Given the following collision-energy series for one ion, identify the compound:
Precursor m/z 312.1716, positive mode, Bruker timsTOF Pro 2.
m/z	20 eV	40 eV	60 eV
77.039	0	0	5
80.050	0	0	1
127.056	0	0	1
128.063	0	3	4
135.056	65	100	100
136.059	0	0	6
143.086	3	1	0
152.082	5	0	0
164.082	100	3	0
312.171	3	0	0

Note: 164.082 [C8H10N3O+] is the top peak at low CE, replaced by 135.056 [C7H7N2O+] once the energy is high.
{"adduct": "[M+H]+", "fragments": "164.082 C8H10N3O+, 135.056 C7H7N2O+", "formula": "C18H21N3O2", "name": "N-{[(2S,3R)-2-phenyloxolan-3-yl]methyl}-1H,4H,5H,6H-cyclopenta[c]pyrazole-3-carboxamide", "smiles": "O=C(NCC1CCOC1c1ccccc1)c1n[nH]c2c1CCC2"}
